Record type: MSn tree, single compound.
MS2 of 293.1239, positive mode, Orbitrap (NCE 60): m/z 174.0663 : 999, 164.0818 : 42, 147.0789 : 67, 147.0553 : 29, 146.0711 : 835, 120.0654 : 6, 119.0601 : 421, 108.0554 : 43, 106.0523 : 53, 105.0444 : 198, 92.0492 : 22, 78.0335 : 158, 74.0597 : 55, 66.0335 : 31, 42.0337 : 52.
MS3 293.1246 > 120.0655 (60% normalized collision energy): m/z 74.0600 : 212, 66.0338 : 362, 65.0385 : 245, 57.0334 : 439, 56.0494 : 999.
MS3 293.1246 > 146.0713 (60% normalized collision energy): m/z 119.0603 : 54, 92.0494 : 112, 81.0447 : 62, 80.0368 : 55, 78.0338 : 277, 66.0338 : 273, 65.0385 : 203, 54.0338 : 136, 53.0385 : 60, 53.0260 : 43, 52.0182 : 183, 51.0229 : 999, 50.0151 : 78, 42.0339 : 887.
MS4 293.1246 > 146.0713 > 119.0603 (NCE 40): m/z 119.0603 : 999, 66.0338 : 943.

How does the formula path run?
C13H17N4O4+ -(C9H7N3O)-> C4H10NO3+
C13H17N4O4+ -(C5H9NO4)-> C8H8N3+ -(CHN)-> C7H7N2+
{"adduct": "[M+H]+", "formula": "C13H16N4O4", "smiles": "Cc1c(C(=O)NCC(C)(O)C(=O)O)cnc2cc(C)nn12"}
